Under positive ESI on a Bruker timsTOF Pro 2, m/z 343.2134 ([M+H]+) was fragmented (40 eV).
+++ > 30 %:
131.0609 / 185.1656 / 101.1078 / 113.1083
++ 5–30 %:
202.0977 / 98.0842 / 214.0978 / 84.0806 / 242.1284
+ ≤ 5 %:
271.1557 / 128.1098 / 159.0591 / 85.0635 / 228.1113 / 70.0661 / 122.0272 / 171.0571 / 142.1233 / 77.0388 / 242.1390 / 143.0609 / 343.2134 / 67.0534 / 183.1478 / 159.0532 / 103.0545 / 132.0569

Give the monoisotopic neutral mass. 342.2056. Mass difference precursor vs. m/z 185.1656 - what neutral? C9H6N2O. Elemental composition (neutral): C19H26N4O2. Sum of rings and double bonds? 9. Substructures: amide; tertiary amine; benzene ring; piperazine; pyrazole. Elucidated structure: CC1CN(C2CCOCC2)CCN1C(=O)Cc1ccc2cn[nH]c2c1.
